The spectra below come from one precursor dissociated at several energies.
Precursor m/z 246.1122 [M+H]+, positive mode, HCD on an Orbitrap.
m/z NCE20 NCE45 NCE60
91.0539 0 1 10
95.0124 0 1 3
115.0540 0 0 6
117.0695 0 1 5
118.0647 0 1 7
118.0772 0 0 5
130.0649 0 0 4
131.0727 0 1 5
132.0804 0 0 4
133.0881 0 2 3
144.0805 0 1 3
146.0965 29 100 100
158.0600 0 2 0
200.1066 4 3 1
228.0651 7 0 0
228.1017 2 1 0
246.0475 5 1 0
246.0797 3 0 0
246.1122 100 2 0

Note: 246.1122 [C14H16NO3+] is the top peak at low CE, replaced by 146.0965 [C10H12N+] once the energy is high.
1. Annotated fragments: 146.0965 C10H12N+, 91.0539 C7H7+
2. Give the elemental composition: C14H15NO3
3. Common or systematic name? 1-(2,3-dihydro-1H-inden-5-yl)-5-oxopyrrolidine-3-carboxylic acid
4. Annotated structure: O=C(O)C1CC(=O)N(c2ccc3c(c2)CCC3)C1
